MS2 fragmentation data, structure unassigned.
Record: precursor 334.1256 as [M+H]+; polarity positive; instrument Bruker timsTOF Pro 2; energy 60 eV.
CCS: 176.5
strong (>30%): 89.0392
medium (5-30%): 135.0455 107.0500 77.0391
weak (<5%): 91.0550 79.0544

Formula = C18H17F2NO3
Smiles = c1cc(F)c(C2CC(O)CN2C(=O)c2cccc(CO)c2)cc1F
